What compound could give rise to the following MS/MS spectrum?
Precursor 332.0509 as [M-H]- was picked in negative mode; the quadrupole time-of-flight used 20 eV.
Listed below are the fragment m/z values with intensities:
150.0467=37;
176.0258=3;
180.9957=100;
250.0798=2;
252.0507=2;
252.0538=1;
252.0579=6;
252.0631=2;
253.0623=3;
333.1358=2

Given [M-H]-, one obtains M = 332.0509 + 1.0073 = 333.0582 Da.
We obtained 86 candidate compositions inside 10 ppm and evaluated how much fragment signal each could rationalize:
C15H12FN3O3S -0.5 ppm, 99%
C11H16F4NO2PS +1.9 ppm, 99%
C10H12F5N3O2S +3.4 ppm, 99%
Equal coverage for C15H12FN3O3S and C10H12F5N3O2S in the MS/MS; the formula we report is C15H12FN3O3S (-0.5 ppm, RDBE 11).
Consistent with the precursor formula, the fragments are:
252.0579 C14H7FN3O-, loss of CH4O2S
180.9957 C8H5O3S-, loss of C7H6FN3
150.0467 C7H5FN3-, loss of C8H6O3S
Observed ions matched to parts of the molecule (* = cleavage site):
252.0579 *c1ccccc1C(=O)Nc1nc2ccc(F)cc2[nH]1
180.9957 *C(=O)c1ccccc1S(C)(=O)=O
150.0467 *Nc1nc2ccc(F)cc2[nH]1
The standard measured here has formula C15H12FN3O3S and structure CS(=O)(=O)c1ccccc1C(=O)Nc1nc2ccc(F)cc2[nH]1.
